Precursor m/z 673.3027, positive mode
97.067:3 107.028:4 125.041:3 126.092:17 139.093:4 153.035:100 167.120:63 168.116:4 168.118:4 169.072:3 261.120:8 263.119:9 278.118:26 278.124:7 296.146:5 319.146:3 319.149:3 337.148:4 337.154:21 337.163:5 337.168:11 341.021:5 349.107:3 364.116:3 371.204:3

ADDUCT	[2M+H]+
FORMULA	C17H21FN2O4
PRECURSOR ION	C34H43F2N4O8+
FRAGMENTS	319.146 C17H20FN2O3+, 263.119 C14H16FN2O2+, 153.035 C8H6FO2+, 126.092 C7H12NO+, 107.028 C7H4F+
SMILES	CNC(=O)C12CCOCC1CN(C(=O)c1ccc(CO)c(F)c1)C2
INSTRUMENT	Bruker timsTOF Pro 2
COLLISION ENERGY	60 eV
CCS	252.1
